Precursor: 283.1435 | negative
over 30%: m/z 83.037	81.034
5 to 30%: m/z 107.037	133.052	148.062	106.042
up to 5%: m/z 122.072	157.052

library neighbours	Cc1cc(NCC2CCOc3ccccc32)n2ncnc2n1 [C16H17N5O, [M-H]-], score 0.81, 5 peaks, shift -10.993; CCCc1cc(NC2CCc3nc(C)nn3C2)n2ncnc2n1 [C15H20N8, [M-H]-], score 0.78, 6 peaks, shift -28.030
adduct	[M-H]-
neutral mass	284.1498
formula	C13H16N8
groups	piperidine; pyrimidine
smiles	Cc1cc(N2CCCC(c3nnc[nH]3)C2)n2ncnc2n1
instrument	Bruker timsTOF Pro 2
collision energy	60 eV
ccs	167.0
